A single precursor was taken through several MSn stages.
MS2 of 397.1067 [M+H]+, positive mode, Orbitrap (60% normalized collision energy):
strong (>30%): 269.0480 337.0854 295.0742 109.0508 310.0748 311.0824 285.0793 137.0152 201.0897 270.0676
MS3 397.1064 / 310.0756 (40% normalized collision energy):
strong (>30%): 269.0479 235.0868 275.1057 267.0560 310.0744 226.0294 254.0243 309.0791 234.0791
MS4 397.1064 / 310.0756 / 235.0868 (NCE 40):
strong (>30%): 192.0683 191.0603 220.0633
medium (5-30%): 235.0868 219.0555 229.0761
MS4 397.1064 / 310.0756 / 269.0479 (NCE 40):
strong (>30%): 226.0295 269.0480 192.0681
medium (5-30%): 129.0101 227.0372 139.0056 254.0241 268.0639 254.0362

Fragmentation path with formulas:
C20H18ClN4O3+, minus C3H5NO2 gives C17H13ClN3O+, minus C2H3N gives C15H10ClN2O+
FORMULA	C20H17ClN4O3
SMILES	n1nc(C)n2c1C(CC(=O)O)N=C(c1ccc(Cl)cc1)c1cc(OC)ccc1-2
NAME	I-BET762 carboxylic acid
